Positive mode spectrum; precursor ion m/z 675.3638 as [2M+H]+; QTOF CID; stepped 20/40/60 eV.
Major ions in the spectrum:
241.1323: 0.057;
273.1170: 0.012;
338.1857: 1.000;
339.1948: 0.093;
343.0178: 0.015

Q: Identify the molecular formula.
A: C20H23N3O2
Q: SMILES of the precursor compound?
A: Cc1ccc2nc3c(c(C(=O)NC4CCCNC4=O)c2c1)CCCC3
